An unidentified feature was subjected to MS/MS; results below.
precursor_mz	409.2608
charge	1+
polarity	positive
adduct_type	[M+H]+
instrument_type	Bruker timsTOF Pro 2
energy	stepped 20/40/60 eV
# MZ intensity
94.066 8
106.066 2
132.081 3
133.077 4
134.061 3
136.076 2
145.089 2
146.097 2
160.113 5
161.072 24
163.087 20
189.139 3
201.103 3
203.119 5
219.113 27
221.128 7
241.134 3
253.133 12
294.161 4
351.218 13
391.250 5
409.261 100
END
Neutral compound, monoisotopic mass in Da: 408.2525. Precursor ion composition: C24H33N4O2+. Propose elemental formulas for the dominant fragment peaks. 351.218 C21H27N4O+; 253.133 C16H17N2O+; 219.113 C12H15N2O2+; 163.087 C9H11N2O+; 161.072 C9H9N2O+. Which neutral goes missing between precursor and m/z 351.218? C3H6O. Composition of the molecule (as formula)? C24H32N4O2. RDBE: 11. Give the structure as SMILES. Cc1cccc(N2CCN(C(=O)c3ccc(N4CC(C)OC(C)C4)nc3)CC2)c1C. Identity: 4-{5-[4-(2,3-dimethylphenyl)piperazine-1-carbonyl]pyridin-2-yl}-2,6-dimethylmorpholine.
